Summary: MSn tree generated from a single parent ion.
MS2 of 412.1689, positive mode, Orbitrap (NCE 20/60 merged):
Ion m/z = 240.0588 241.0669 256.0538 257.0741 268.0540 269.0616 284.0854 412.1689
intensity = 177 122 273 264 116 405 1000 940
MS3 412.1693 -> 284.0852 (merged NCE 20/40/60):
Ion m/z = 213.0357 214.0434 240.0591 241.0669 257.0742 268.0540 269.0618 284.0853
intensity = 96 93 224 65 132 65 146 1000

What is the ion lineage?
C22H26N3O3S+ -(C7H12O2)-> C15H14N3OS+
Adduct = [M+H]+
Formula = C22H25N3O3S
Smiles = COc1ccc(-c2csc3ncnc(N4CCOCC5(CCOCC5)C4)c23)cc1
